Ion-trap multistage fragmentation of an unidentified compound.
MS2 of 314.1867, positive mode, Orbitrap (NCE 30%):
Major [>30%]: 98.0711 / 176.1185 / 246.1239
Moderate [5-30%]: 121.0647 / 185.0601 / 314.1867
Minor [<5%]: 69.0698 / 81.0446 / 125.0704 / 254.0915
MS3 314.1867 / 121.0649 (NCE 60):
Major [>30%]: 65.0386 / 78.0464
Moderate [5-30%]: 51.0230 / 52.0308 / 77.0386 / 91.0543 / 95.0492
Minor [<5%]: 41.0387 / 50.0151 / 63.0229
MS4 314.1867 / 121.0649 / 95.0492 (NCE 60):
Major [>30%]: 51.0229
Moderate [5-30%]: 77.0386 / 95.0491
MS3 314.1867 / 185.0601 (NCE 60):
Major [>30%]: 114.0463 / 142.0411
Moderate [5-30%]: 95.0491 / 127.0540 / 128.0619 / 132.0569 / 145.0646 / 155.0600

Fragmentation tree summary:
C18H24N3O2+, minus C10H15N3O gives C8H9O+, minus C2H2 gives C6H7O+
Adduct	[M+H]+
Formula	C18H23N3O2
Smiles	COc1cccc(CC(=O)Nc2cnn(C3CCCC3)c2C)c1
